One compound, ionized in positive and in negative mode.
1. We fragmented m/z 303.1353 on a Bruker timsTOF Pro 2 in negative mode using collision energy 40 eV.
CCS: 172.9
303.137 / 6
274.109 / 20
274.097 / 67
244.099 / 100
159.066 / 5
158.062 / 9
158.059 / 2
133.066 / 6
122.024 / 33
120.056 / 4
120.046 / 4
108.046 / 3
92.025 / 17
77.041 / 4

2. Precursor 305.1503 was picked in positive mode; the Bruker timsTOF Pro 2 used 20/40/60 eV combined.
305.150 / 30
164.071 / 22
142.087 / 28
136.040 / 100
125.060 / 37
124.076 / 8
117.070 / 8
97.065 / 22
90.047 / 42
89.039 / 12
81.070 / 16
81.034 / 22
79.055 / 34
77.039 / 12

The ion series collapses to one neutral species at 304.1426 from 303.1353 as [M-H]-, 304.1430 from 305.1503 as [M+H]+.
- So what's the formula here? C16H20N2O4
- Fragment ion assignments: from the [M+H]+ precursor, 142.087 C7H12NO2+; 136.040 C7H6NO2+; 125.060 C7H9O2+; 90.047 C7H6+; 79.055 C6H7+
- Putative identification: N-[1-(3-nitrophenyl)propyl]-7-oxabicyclo[2.2.1]heptane-2-carboxamide
- Enter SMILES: CCC(NC(=O)C1CC2CCC1O2)c1cccc([N+](=O)[O-])c1
